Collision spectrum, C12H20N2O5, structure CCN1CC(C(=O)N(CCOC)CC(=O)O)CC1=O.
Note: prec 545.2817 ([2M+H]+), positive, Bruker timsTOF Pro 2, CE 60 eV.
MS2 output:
strong (>30%): 112.077 134.082 156.067 216.088
medium (5-30%): 84.045 88.077 102.056 140.072 158.082 184.061 188.092 213.125 227.139 241.119 273.146
weak (<5%): 130.051
Collision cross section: 221.2
